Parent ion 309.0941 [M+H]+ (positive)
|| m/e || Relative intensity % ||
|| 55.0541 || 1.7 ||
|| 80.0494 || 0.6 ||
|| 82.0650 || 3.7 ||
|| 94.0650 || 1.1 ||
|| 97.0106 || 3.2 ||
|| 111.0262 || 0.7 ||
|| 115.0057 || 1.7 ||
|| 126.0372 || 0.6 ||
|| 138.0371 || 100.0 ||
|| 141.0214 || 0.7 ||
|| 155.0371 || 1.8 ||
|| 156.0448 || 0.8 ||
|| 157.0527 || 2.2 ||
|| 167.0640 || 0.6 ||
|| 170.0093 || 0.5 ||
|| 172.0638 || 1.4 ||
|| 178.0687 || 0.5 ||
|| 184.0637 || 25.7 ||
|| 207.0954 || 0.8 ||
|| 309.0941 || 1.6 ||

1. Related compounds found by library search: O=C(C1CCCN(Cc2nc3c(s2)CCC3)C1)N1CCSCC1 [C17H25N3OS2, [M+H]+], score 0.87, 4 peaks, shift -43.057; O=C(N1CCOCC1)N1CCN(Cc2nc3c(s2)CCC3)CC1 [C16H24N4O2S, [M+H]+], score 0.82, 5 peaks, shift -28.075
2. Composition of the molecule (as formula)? C14H17ClN4S
3. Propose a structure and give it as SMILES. Clc1cnn(CC2CN(Cc3nc4c(s3)CCC4)C2)c1
4. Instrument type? Orbitrap ID-X
5. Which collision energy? NCE 45
